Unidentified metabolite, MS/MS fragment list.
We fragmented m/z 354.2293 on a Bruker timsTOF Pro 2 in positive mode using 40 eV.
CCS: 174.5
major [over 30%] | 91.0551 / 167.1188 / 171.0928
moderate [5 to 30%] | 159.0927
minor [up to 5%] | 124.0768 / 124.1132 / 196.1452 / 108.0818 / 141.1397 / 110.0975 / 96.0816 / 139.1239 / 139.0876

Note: [M+H]+ assumed; M = 354.2293 - 1.0073 = 353.2220 Da.
How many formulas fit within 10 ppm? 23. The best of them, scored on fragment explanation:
C20H27N5O +1.3 ppm, 100%
C17H28FN5O2 -1.9 ppm, 80%
C18H32N3O2P -3.4 ppm, 80%
C19H32ClN3O -3.9 ppm, 74%
C17H31N5OS -8.2 ppm, 80%
The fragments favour C20H27N5O (+1.3 ppm; RDBE 10).
Breaking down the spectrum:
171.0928 C11H11N2+, loss of C9H17N3O
167.1188 C9H15N2O+, loss of C11H13N3
159.0927 C10H11N2+, loss of C10H17N3O
124.0768 C7H10NO+, loss of C13H18N4
91.0551 C7H7+, loss of C13H21N5O; benzyl/tropylium
Formula C20H27N5O - structure CN1CCC2(CCN(C(=O)NCc3cnn(Cc4ccccc4)c3)C2)C1.
